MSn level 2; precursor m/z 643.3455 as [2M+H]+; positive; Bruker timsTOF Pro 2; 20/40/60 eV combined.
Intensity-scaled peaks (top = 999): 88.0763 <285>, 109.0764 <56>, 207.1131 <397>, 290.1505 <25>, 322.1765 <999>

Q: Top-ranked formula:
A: C16H23N3O4
Q: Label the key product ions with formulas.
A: 322.1765 C16H24N3O4+; 207.1131 C11H15N2O2+; 109.0764 C6H9N2+; 88.0763 C4H10NO+
Q: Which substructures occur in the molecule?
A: amide, methoxy, primary amine, benzene ring
Q: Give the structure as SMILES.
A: COC(C)C(N)C(=O)Nc1ccc(NC(=O)C2CCCO2)cc1
